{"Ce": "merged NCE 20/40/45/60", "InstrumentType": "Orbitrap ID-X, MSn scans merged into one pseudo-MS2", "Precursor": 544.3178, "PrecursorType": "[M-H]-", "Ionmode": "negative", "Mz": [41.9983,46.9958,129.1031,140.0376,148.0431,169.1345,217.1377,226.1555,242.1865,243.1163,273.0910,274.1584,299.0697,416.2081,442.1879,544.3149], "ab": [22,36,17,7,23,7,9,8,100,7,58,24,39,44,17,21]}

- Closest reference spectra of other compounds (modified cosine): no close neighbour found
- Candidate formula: C25H47N5O6S
- What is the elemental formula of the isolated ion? C25H46N5O6S-
- Annotate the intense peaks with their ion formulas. 274.1584 C12H24N3O2S-, 273.0910 C11H17N2O4S-, 242.1865 C12H24N3O2-, 148.0431 C5H10NO2S-, 46.9958 CH3S-
- Identify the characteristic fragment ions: 41.9983 = cyanate
- What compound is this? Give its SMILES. CCC(C)C(N)C(=O)NC(C(=O)NCC(=O)NC(CC(C)C)C(=O)NC(CCSC)C(=O)O)C(C)CC
